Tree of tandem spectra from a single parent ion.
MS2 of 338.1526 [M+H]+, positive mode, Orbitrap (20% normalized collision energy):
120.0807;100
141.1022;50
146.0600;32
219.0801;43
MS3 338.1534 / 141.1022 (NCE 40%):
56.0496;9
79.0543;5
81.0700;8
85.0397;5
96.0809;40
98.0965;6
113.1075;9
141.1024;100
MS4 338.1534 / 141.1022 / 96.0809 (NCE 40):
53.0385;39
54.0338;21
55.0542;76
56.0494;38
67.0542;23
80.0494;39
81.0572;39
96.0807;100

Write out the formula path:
C16H24N3O3S+, minus C9H11NO2S gives C7H13N2O+, minus CH3NO gives C6H10N+
Which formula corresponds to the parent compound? C16H23N3O3S
Predicted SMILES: CS(=O)(=O)NCC1CCCCN1C(=O)N1CCc2ccccc21
